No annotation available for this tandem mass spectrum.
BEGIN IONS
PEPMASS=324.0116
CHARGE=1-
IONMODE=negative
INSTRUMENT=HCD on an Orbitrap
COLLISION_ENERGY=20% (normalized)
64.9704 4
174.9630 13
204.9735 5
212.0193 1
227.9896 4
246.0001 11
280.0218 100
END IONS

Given [M-H]-, one obtains M = 324.0116 + 1.0073 = 325.0189 Da.
44 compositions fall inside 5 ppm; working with C11H13ClFNO5S (+0.5 ppm; RDBE 5).
Major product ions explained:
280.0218 C10H12ClFNO3S-, loss of carbon dioxide (CO2)
246.0001 C9H9ClNO3S-, loss of C2H3FO2
204.9735 C7H6ClO3S-, loss of C4H6FNO2
174.9630 C6H4ClO2S-, loss of C5H8FNO3
64.9704 HO2S-, loss of C11H11ClFNO3
Likely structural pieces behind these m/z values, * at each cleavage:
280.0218 *c1cc(Cl)cc(S(=O)(=O)NCCCF)c1OC
246.0001 *CCNS(=O)(=O)c1cc(Cl)cc(*)c1OC
204.9735 *c1cc(Cl)cc(S(*)(=O)=O)c1OC
Everything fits 5-chloro-3-[(3-fluoropropyl)sulfamoyl]-2-methoxybenzoic acid, C11H13ClFNO5S, SMILES COc1c(C(=O)O)cc(Cl)cc1S(=O)(=O)NCCCF.
